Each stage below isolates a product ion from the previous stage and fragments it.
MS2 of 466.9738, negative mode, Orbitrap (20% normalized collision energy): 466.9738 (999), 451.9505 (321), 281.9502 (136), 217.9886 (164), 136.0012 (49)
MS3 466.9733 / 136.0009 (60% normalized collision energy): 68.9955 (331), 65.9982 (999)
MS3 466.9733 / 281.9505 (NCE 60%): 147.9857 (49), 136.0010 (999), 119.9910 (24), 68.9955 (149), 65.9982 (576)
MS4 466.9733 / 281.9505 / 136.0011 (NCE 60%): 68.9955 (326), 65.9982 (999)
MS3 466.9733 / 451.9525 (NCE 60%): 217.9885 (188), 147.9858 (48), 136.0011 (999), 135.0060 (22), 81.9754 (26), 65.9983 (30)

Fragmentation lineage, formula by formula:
C16H11ClF3N2O5S2-, minus C12H10ClNO4S2 gives C4HF3NO-
C16H11ClF3N2O5S2-, minus CH3 gives C15H8ClF3N2O5S2-
adduct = [M-H]-
formula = C16H12ClF3N2O5S2
smiles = COc1cc(Cl)c(NS(=O)(=O)c2cc(-c3cc(C(F)(F)F)on3)cs2)c(OC)c1
